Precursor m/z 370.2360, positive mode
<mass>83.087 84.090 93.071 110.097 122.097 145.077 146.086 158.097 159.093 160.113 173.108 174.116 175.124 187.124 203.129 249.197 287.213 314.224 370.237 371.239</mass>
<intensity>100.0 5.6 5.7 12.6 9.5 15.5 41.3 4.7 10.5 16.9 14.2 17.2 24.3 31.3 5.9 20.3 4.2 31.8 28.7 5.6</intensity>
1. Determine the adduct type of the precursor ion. [M+H]+
2. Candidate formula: C19H27N7O
3. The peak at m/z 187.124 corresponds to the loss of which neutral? C7H13N5O
4. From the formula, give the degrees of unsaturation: 10
5. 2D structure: CC1(C(=O)NCC23CCCC2CN(c2ccc4nnnn4n2)C3)CCCC1
6. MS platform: Bruker timsTOF Pro 2
7. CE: 40 eV
8. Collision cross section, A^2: 192.3
